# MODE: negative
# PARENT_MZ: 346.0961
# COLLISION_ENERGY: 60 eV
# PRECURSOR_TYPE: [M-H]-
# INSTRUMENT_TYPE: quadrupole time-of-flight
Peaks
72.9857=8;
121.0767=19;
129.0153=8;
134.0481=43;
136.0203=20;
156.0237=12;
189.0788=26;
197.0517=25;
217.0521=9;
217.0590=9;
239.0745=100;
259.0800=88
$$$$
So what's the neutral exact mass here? 347.1028. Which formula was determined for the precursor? C13H15F3N5OS-. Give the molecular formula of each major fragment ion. 217.0590 C9H8F3N2O-; 156.0237 C5H6N3OS-; 121.0767 C7H9N2-. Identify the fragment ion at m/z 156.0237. C5H6N3OS-. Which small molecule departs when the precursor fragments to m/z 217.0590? C4H7N3S. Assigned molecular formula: C13H16F3N5OS. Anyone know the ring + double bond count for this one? 7. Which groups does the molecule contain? amide; pyrazole; trifluoromethyl. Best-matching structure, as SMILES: O=C(Cc1c(C)nn(CC(F)(F)F)c1C)Nc1nnc(CC)s1.
